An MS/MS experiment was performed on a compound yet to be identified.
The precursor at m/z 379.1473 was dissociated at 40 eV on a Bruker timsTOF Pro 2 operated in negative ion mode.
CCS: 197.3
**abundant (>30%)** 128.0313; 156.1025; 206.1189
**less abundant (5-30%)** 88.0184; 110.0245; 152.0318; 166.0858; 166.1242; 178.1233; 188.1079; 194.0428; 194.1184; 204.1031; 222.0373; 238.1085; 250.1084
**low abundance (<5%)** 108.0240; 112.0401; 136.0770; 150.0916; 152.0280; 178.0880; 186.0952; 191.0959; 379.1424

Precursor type [M-H]-; M(neutral) = 379.1473 + 1.0073 = 380.1546 Da.
The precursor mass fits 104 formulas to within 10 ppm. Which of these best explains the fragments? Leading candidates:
C19H22F2N2O4 -0.5 ppm, 100%
C15H21FN8OS +0.7 ppm, 100%
C12H22F2N8O2S -2.3 ppm, 100%
C16H23F3N2O5 -3.5 ppm, 100%
C13H26FN6O2PS -3.6 ppm, 99%
No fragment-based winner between C19H22F2N2O4 and C16H23F3N2O5; C19H22F2N2O4 is assigned (-0.5 ppm, RDBE 9).
Reading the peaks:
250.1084 C13H16NO4-, loss of C6H5F2N
222.0373 C11H6F2NO2-, loss of C8H15NO2
206.1189 C12H16NO2-, loss of C7H5F2NO2
194.1184 C11H16NO2-, loss of C8H5F2NO2
188.1079 C12H14NO-, loss of C7H7F2NO3
156.1025 C8H14NO2-, loss of C11H7F2NO2
128.0313 C6H4F2N-, loss of C13H17NO4
The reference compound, O=C(O)CCC1CCCN(C(=O)C2CC(=O)N(c3cc(F)cc(F)c3)C2)C1, has the formula C19H22F2N2O4.
